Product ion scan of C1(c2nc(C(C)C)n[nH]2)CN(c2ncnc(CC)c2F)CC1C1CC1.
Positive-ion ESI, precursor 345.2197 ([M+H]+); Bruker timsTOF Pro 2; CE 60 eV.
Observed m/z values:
ABUNDANT: [154.0780]
LESS ABUNDANT: [112.0433	125.0511	126.0590	139.0543	142.0780	176.1187	188.1186	192.0938	194.1090	234.1405	329.1886]
LOW ABUNDANCE: [138.1031	140.0746]
Ion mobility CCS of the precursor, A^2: 189.9
